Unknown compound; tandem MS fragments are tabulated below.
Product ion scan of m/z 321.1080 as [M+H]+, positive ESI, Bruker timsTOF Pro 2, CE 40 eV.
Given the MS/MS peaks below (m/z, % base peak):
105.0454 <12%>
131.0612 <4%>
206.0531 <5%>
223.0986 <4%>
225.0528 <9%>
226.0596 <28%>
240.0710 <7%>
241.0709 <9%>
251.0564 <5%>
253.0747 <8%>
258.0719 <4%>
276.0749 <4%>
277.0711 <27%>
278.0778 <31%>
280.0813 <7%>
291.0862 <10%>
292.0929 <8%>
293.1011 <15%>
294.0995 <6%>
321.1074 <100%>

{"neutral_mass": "320.0997", "precursor_ion": "C14H12F3N6+", "fragments": "241.0709 C10H8F3N4+; 226.0596 C10H7F3N3+; 206.0531 C10H6F2N3+", "formula": "C14H11F3N6", "rdbe": "11", "groups": "aniline nitrogen, pyridine, pyrazole, pyrimidine, trifluoromethyl", "smiles": "n1c(C(F)(F)F)cc(Nc2c[nH]nc2C)nc1-c1ccncc1"}
